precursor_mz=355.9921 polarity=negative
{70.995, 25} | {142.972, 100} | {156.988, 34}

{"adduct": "[M+Cl]-", "neutral_mass": "321.0226", "formula": "C15H12ClNO3S", "smiles": "O=C(CSc1ccc(Cl)cc1)Nc1ccc2c(c1)OCO2", "instrument": "Orbitrap ID-X", "collision_energy": "60% (normalized)"}
